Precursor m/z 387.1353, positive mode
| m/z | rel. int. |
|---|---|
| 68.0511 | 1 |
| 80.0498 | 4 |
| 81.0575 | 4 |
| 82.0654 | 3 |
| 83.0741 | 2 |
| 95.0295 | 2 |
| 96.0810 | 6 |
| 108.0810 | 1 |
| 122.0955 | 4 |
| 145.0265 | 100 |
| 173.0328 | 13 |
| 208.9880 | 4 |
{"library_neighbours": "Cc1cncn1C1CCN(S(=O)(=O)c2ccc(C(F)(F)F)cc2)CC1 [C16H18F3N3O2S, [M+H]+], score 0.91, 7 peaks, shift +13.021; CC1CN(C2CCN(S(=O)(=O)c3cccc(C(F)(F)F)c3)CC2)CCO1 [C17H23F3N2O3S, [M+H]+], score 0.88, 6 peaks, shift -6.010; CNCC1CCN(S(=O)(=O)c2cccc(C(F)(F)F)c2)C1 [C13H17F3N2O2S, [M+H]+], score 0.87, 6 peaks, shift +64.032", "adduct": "[M+H]+", "formula": "C18H21F3N2O2S", "groups": "sulfonamide, benzene ring, piperidine, trifluoromethyl", "smiles": "C1CC(n2c(C)ccc2C)CCN1S(=O)(=O)c1ccc(C(F)(F)F)cc1", "instrument": "Bruker timsTOF Pro 2", "collision_energy": "60 eV", "ccs": "188.8"}
